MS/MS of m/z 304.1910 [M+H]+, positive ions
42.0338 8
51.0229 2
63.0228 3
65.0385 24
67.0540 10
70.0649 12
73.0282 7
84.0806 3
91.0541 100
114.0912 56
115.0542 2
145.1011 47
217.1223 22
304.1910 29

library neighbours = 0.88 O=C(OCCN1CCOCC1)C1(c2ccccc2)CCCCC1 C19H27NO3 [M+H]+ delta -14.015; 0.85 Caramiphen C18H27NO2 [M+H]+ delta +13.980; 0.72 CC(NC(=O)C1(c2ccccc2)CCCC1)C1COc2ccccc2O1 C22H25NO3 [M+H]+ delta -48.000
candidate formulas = C18H25NO3 (+0.9 ppm), C16H27F2NS (+1.6 ppm), C8H23F2N7O3 (+2.2 ppm), C12H26N5O2P (+4.3 ppm); 7 CHNOPSFCl formulas within 5 ppm
formula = C18H25NO3
smiles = O=C(OCCN1CCOCC1)C1(c2ccccc2)CCCC1
instrument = Orbitrap ID-X, MSn scans merged into one pseudo-MS2
collision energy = merged NCE 20/30/40/60
